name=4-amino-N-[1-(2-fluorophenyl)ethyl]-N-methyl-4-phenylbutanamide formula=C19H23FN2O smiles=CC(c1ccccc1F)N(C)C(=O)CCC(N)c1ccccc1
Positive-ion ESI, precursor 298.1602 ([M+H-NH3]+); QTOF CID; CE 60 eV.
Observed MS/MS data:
High (above 30% of base peak): 103.054 [C8H7+] 77.039 [C6H5+]. Mid (5-30%): 127.054 [C10H7+] 123.061 [C8H8F+] 117.070 [C9H9+] 115.054 [C9H7+] 91.054 [C7H7+]. Low (below 5%): 121.045 [C8H6F+] 119.073 [C8H9N+] 102.047 [C8H6+] 101.039 [C8H5+] 97.045 [C6H6F+] 95.030 [C6H4F+].
Ion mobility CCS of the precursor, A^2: 168.8
